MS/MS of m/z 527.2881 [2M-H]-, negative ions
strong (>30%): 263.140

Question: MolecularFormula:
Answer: C14H20N2O3
Question: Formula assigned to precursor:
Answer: C28H39N4O6-
Question: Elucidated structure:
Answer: CC(C)C1CN(C(=O)c2cncc(O)c2)CCCO1
Question: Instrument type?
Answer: Bruker timsTOF Pro 2
Question: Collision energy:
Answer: 20/40/60 eV combined
Question: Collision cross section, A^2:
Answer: 238.7
